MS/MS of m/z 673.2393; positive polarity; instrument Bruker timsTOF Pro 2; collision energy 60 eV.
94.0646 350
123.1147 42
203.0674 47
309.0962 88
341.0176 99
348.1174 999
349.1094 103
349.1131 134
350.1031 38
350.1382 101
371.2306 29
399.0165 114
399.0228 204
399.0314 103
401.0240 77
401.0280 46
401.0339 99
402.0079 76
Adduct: [2M+Na]+
Formula: C18H19N3OS
Precursor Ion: C36H38N6NaO2S2+
Fragments: 94.0646 C6H8N+
Smiles: Cc1nc(Cc2ccccc2)sc1C(=O)NCc1ccn(C)c1
